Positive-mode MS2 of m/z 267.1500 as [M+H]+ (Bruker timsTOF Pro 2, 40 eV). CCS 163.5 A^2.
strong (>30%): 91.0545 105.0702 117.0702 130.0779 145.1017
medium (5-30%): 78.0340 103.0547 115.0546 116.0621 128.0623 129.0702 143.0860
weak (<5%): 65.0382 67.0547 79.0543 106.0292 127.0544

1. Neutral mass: 266.1419
2. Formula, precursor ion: C17H19N2O+
3. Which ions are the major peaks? 145.1017 C11H13+, 130.0779 C10H10+, 117.0702 C9H9+, 105.0702 C8H9+, 91.0545 C7H7+
4. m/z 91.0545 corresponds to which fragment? C7H7+
5. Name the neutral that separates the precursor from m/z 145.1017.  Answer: C6H6N2O
6. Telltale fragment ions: 91.0545 = benzyl/tropylium
7. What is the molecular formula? C17H18N2O
8. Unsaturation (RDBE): 10
9. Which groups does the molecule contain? amide, benzene ring, pyridine
10. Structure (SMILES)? O=C(NCC1CCCc2ccccc21)c1ccccn1
11. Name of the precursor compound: N-[(1,2,3,4-tetrahydronaphthalen-1-yl)methyl]pyridine-2-carboxamide
